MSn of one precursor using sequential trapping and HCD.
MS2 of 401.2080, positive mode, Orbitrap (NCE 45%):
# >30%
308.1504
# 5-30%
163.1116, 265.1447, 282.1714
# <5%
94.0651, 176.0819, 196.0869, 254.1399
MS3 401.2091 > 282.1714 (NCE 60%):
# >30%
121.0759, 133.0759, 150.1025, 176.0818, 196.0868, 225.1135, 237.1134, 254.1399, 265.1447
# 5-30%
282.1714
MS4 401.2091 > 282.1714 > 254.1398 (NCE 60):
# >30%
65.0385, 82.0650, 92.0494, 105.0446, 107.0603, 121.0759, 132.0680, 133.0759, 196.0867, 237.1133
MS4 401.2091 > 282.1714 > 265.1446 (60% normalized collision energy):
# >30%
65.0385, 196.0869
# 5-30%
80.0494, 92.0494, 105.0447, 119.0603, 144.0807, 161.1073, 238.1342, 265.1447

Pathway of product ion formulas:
C23H25N6O+ -(C7H5NO)-> C16H20N5+ -(C2H4)-> C14H16N5+
C23H25N6O+ -(C7H5NO)-> C16H20N5+ -(H3N)-> C16H17N4+
Question: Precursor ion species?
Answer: [M+H]+
Question: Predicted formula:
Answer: C23H24N6O
Question: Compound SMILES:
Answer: O=C(Nc1ccccc1)N1CCC(Nc2nc(-c3cccnc3)nc3c2CCC3)C1
